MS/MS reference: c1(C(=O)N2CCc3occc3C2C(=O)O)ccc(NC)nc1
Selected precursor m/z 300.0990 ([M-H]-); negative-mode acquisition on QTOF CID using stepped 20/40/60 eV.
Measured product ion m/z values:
256.109 <100> [C14H14N3O2-], 120.045 <11> [C7H6NO-], 215.082 <10> [C12H11N2O2-], 254.094 <9> [C14H12N3O2-], 107.062 <6> [C6H7N2-], 135.056 <3> [C7H7N2O-]
CCS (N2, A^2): 183.4
